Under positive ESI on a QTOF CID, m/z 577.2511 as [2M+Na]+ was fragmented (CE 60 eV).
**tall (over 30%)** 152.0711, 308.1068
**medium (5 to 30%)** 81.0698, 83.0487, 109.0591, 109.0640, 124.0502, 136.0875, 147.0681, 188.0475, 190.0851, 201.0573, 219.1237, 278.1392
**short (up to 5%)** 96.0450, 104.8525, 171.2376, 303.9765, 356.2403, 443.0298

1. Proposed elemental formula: C15H19NO4
2. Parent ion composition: C30H38N2NaO8+
3. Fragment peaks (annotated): 190.0851 C11H12NO2+; 152.0711 C8H10NO2+; 124.0502 C5H9NaO2+; 109.0640 C7H9O+; 81.0698 C6H9+
4. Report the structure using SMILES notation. O=C(CCC1CCOC1)Nc1cccc2c1OCCO2
